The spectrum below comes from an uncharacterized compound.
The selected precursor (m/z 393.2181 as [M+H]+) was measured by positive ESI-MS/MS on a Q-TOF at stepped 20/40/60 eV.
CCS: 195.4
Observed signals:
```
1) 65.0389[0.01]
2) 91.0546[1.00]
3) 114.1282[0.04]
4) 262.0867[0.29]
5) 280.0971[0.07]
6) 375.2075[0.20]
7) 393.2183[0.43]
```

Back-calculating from [M+H]+, 393.2181 - 1.0073 yields a neutral mass of 392.2108 Da.
Tolerance 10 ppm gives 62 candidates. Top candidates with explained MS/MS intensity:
C17H28N8OS +0.4 ppm, 100%
C24H28N2O3 +2.1 ppm, 100%
C14H26F2N8O3 +3.1 ppm, 100%
C16H32N4O5S +3.8 ppm, 100%
C19H29ClN6O +4.3 ppm, 100%
Result: C24H28N2O3 (+2.1 ppm, RDBE 12). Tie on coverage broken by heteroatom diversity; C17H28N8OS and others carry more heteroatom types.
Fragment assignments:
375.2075 C24H27N2O2+, loss of water (H2O)
280.0971 C17H14NO3+, loss of C7H15N
262.0867 C17H12NO2+, loss of C7H17NO
114.1282 C7H16N+, loss of C17H13NO3
91.0546 C7H7+, loss of C17H22N2O3; benzyl/tropylium
Proposed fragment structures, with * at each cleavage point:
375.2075 *CC(CC)(CC)CNC(=O)c1cn(Cc2ccccc2)c2ccccc2c1=O
262.0867 *C(=O)c1cn(Cc2ccccc2)c2ccccc2c1=O
114.1282 *CC(CC)(CC)CN*
91.0546 *Cc1ccccc1
On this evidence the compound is 1-benzyl-N-(2,2-diethyl-3-hydroxypropyl)-4-oxo-1,4-dihydroquinoline-3-carboxamide (C24H28N2O3), SMILES CCC(CC)(CO)CNC(=O)c1cn(Cc2ccccc2)c2ccccc2c1=O.
